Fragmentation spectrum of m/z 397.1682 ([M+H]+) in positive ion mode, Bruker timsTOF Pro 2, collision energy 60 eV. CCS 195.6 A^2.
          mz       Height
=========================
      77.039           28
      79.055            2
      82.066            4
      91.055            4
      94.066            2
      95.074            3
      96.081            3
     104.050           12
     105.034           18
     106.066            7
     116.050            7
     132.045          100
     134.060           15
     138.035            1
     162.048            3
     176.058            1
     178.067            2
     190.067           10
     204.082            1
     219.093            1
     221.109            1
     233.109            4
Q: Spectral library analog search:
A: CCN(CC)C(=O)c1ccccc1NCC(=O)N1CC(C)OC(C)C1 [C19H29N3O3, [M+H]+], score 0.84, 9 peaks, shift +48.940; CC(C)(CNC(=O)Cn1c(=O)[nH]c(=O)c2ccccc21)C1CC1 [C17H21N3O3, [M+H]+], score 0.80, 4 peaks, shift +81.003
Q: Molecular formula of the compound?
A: C21H21FN4O3
Q: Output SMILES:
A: NC(=O)c1ccccc1NCC(=O)N1CCC(c2noc3cc(F)ccc23)CC1
